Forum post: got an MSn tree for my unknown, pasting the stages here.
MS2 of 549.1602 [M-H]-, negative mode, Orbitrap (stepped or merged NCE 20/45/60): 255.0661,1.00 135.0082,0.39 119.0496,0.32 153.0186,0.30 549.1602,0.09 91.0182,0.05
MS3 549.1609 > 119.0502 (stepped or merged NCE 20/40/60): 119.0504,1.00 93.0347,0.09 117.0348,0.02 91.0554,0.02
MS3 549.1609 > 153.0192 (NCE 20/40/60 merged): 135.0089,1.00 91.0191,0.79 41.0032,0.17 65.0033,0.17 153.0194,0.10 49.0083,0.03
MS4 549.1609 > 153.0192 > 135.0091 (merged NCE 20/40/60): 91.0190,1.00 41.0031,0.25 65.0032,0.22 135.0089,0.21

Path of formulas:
C26H29O13- -(C18H22O12)-> C8H7O-
C26H29O13- -(C19H24O9)-> C7H5O4- -(H2O)-> C7H3O3-
Based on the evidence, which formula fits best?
C26H30O13
Common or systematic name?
Liquiritin apioside
Structure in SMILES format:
O=C1CC(c2ccc(OC3OC(CO)C(O)C(O)C3OC3OCC(O)(CO)C3O)cc2)Oc2cc(O)ccc21
Organism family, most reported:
Fabaceae
